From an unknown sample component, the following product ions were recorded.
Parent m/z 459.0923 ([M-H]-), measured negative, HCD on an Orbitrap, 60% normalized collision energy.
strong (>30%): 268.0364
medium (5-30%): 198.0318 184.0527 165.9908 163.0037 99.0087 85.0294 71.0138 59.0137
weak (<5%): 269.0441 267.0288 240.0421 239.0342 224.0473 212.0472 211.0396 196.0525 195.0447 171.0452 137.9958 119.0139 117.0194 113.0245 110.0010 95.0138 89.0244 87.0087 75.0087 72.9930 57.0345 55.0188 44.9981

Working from [M-H]-: M = 459.0923 + 1.0073 = 460.0996 Da.
Formula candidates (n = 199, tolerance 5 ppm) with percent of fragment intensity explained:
C21H15F3N4O5 +0.3 ppm, 100%
C19H12N10O5 +0.8 ppm, 100%
C22H20O11 -2.1 ppm, 100%
Fragment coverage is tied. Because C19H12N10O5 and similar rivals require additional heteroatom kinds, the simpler C22H20O11 is chosen (-2.1 ppm; RDBE 13).
Given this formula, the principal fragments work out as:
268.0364 C15H8O5-, loss of C7H11O6
99.0087 C4H3O3-, loss of C18H16O8
85.0294 C4H5O2-, loss of C18H14O9
71.0138 C3H3O2-, loss of C19H16O9
59.0137 C2H3O2-, loss of C20H16O9; acetate or sugar cross-ring ion
What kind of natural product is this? Shikimates and Phenylpropanoids; Flavonoids; Flavones
Spectrum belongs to Wogonoside (C22H20O11); structure given as C1(O)C(C(=O)O)OC(Oc2cc(O)c3c(=O)cc(-c4ccccc4)oc3c2OC)C(O)C1O.
